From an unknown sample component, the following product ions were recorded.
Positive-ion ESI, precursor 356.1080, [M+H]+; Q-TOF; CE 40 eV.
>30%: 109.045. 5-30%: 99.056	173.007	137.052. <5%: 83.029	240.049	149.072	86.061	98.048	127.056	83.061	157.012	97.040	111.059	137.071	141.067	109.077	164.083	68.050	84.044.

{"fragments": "240.049 C11H11FNO2S+; 173.007 C7H6FO2S+; 109.045 C7H6F+; 99.056 C4H7N2O+; 86.061 C4H8NO+", "diagnostic_ions": "109.045 = fluorobenzyl", "formula": "C15H18FN3O4S", "groups": "alcohol, sulfonamide, benzene ring, pyrrolidine, pyrazole, aryl fluoride", "smiles": "Cc1cc(F)cc(S(=O)(=O)N2CC(O)C(Oc3cnn(C)c3)C2)c1", "name": "(3R,4R)-1-(3-fluoro-5-methylbenzenesulfonyl)-4-[(1-methyl-1H-pyrazol-4-yl)oxy]pyrrolidin-3-ol"}
